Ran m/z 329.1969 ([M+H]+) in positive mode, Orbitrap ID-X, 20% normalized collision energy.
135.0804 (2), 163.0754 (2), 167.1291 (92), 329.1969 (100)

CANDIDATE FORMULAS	C18H24N4O2 (-0.9 ppm), C17H28O6 (+3.2 ppm), C15H30F2O3S (+3.8 ppm); 16 CHNOPSFCl formulas within 5 ppm
FORMULA	C18H24N4O2
SMILES	COc1cccc(CCC(=O)N2CCC(c3n[nH]c(C)n3)CC2)c1
NAME	3-(3-METHOXYPHENYL)-1-[4-(5-METHYL-4H-1,2,4-TRIAZOL-3-YL)PIPERIDIN-1-YL]PROPAN-1-ONE
